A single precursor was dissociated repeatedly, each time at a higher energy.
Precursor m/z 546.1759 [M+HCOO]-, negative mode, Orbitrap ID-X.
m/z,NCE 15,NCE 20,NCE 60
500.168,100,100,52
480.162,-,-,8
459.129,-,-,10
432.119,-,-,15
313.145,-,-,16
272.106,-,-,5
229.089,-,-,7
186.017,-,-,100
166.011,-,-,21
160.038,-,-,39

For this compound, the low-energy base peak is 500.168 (C28H21F3N5O-) and the high-energy base peak is 186.017 (C8H3F3NO-).
FRAGMENTS: 500.168 C28H21F3N5O-; 313.145 C20H17N4-; 186.017 C8H3F3NO-; 166.011 C8H2F2NO-; 160.038 C7H5F3N-
FORMULA: C28H22F3N5O
SMILES: Cc1ccc(C(=O)Nc2cccc(C(F)(F)F)c2)cc1-c1ccc2c(-c3cnn(C4CC4)c3)n[nH]c2c1
NAME: FGFR1/DDR2 inhibitor 1
